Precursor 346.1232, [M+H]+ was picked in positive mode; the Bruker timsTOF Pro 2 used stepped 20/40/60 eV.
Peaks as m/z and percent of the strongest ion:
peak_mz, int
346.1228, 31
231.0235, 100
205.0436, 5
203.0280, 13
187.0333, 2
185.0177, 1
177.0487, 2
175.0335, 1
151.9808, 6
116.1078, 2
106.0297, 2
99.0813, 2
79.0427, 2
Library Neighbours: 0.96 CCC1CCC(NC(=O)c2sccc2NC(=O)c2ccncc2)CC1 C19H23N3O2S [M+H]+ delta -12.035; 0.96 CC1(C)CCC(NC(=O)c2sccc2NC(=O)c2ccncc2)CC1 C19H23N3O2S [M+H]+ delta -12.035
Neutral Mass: 345.1147
Formula: C17H19N3O3S
Groups: amide, pyridine, thiophene
Name: N-{2-[(oxepan-4-yl)carbamoyl]thiophen-3-yl}pyridine-4-carboxamide
Smiles: O=C(Nc1ccsc1C(=O)NC1CCCOCC1)c1ccncc1
